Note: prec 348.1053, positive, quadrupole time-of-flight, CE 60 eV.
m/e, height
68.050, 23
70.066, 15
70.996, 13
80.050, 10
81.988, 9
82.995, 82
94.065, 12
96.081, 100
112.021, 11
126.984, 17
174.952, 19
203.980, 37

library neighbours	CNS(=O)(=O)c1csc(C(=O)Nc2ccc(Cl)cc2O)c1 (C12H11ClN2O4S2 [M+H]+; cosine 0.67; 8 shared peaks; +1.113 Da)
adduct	[M+H]+
neutral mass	347.0973
formula	C13H21N3O4S2
precursor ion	C13H22N3O4S2+
diagnostic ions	70.066 = pyrrolinium (proline/pyrrolidine immonium)
groups	amide, methoxy, tertiary amine, sulfonamide, pyrrolidine, thiophene
smiles	CNS(=O)(=O)c1csc(C(=O)NC2CCN(CCOC)C2)c1
